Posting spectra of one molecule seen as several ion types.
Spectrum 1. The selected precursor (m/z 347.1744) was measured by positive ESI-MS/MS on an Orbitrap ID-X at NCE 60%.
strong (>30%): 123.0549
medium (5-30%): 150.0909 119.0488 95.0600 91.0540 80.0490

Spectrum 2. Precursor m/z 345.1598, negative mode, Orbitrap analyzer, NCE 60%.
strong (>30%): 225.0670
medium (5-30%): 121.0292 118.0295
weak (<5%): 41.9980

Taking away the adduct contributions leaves 346.1671 from 347.1744 as [M+H]+; 346.1671 from 345.1598 as [M-H]-.
Q: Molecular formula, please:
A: C22H22N2O2
Q: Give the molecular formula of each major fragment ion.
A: from the [M+H]+ precursor, 150.0909 C9H12NO+, 123.0549 C6H7N2O+, 119.0488 C8H7O+, 95.0600 C5H7N2+, 80.0490 C5H6N+
Q: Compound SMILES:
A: c1ccccc1CC(NC(=O)c1ccncc1)c1ccc(OCC)cc1
